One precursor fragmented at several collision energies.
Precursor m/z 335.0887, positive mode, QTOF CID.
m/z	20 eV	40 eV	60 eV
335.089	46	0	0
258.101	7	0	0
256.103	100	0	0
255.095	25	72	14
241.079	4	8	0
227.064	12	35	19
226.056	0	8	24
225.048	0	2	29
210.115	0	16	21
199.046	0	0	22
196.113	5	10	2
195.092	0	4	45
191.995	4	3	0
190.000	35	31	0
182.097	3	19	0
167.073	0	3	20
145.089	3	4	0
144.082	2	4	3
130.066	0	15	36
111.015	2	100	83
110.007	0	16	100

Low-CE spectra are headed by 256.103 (C15H16N2S+); high-CE spectra are headed by 110.007 (C5H4NS+).
1. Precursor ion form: [M+H]+
2. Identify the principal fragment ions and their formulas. 256.103 C15H16N2S+, 226.056 C13H10N2S+, 225.048 C13H9N2S+, 199.046 C12H9NS+, 190.000 C6H8NO2S2+, 130.066 C9H8N+, 111.015 C5H5NS+, 110.007 C5H4NS+
3. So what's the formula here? C16H18N2O2S2
4. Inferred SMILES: C#Cc1cccc(N(CC)Cc2csc(CS(C)(=O)=O)n2)c1
5. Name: N-ethyl-3-ethynyl-N-{[2-(methanesulfonylmethyl)-1,3-thiazol-4-yl]methyl}aniline
